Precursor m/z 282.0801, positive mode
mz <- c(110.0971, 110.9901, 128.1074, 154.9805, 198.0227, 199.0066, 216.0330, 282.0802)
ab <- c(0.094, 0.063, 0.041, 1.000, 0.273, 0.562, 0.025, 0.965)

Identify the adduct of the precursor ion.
[M+H]+
Which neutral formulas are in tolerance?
C13H15NO4S (+2.3 ppm), C14H11N5S (-2.5 ppm), C9H14F2N3O3P (-4.5 ppm), C8H16ClN5O2S (+5.3 ppm), C11H12FN5OS (-6.5 ppm); 30 CHNOPSFCl formulas within 10 ppm
Which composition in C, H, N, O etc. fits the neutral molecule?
C13H15NO4S
Major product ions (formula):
199.0066 C8H7O4S+, 198.0227 C8H8NO3S+, 154.9805 C6H3O3S+
Sum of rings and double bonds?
7
Compound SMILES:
O=C(O)c1ccc(C(=O)N2CCOC3CCCC32)s1
So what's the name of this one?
5-{octahydrocyclopenta[b][1,4]oxazine-4-carbonyl}thiophene-2-carboxylic acid
Instrument:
Bruker timsTOF Pro 2
Which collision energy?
20 eV
Collision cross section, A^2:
162.9
